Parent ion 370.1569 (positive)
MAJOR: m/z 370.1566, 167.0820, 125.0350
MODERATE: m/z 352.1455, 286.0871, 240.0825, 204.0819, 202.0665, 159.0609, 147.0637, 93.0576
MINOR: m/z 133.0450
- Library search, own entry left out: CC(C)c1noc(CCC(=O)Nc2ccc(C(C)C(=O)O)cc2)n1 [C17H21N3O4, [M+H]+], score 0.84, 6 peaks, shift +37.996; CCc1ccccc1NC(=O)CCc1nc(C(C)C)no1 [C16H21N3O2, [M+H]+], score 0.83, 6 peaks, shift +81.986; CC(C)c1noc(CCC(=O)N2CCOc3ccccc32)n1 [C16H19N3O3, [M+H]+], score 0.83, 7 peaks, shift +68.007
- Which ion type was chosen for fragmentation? [M+H]+
- Candidate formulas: C11H23N5O9 (+0.1 ppm), C20H20FN3O3 (+2.0 ppm), C11H23F4N3O6 (-7.2 ppm), C11H24ClN7O5 (-8.5 ppm); 77 CHNOPSFCl formulas within 10 ppm
- Top-ranked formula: C20H20FN3O3
- Enter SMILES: C(C)(C)c1noc(CCC(=O)Nc2ccc(Oc3cccc(F)c3)cc2)n1
- Which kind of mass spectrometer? Bruker timsTOF Pro 2
- CE: stepped 20/40/60 eV
- Collision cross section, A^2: 198.9
